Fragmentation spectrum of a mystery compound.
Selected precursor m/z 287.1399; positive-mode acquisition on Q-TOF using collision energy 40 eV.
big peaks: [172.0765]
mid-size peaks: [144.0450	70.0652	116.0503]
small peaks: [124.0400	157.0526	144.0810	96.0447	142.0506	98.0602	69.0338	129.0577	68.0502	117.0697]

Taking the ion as [M+H]+, the neutral mass is 287.1399 - 1.0073 = 286.1326 Da.
My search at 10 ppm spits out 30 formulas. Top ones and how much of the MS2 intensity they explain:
C7H20FN6O3P +2.7 ppm, 92%
C16H18N2O3 +3.1 ppm, 100%
C8H22N4O5S +5.4 ppm, 84%
C10H19N6O2P +6.7 ppm, 85%
C9H15FN8O2 +8.5 ppm, 85%
The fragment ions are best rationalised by C16H18N2O3 (delta +3.1 ppm, RDBE 9).
Interpreting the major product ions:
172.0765 C11H10NO+, loss of C5H9NO2
157.0526 C10H7NO+, loss of C6H12NO2
144.0810 C10H10N+, loss of C6H9NO3
144.0450 C9H6NO+, loss of C7H13NO2
124.0400 C6H6NO2+, loss of C10H13NO
116.0503 C8H6N+, loss of C8H13NO3
96.0447 C5H6NO+, loss of C11H13NO2
70.0652 C4H8N+, loss of C12H11NO3; pyrrolinium (proline/pyrrolidine immonium)
Everything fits 1-(1-ethyl-1H-indole-3-carbonyl)pyrrolidine-3-carboxylic acid, C16H18N2O3, SMILES CCn1cc(C(=O)N2CCC(C(=O)O)C2)c2ccccc21.
